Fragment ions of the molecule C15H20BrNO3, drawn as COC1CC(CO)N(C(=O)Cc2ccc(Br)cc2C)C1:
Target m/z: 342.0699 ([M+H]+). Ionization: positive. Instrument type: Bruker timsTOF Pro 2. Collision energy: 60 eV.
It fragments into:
# Product m/z	Intensity	Annotation
77.039	2	C6H5+
78.047	11	C6H6+
80.050	3	C5H6N+
82.065	6	C5H8N+
100.076	5	C5H10NO+
103.055	17	C8H7+
104.063	42	C8H8+
182.981	100	C8H8Br+
CCS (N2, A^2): 170.7
